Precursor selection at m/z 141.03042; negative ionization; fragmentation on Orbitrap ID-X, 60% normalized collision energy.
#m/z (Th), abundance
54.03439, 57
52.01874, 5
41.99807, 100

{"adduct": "[M-H]-", "formula": "C5H6N2O3", "diagnostic_ions": "41.99807 = cyanate", "smiles": "Cn1c(C(=O)O)c[nH]c1=O"}
